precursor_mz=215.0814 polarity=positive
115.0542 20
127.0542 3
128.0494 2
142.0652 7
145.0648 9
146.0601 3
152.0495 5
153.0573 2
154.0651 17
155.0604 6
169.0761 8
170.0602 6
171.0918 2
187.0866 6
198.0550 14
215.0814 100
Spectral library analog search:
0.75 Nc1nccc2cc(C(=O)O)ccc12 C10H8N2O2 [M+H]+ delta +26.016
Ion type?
[M+H]+
Formulas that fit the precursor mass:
C12H10N2O2 (-0.5 ppm), C9H14ClF3 (+2.4 ppm), C7H11ClN6 (+3.5 ppm), C7H13F3N2S (-4.8 ppm)
So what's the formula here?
C12H10N2O2
Which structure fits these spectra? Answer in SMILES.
Nc1ncc(C(=O)O)cc1-c1ccccc1
Instrument:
Orbitrap ID-X
CE:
NCE 20/45/60 merged
